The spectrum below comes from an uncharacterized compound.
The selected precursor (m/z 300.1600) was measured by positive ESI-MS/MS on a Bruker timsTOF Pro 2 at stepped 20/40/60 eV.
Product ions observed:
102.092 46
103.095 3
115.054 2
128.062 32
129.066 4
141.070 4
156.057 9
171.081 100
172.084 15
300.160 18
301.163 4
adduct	[M+H]+
formula	C18H21NO3
smiles	c1cc(CC(=O)N2CCOCC2C)c2cc(OC)ccc2c1
name	2-(7-methoxynaphthalen-1-yl)-1-[(3R)-3-methylmorpholin-4-yl]ethan-1-one
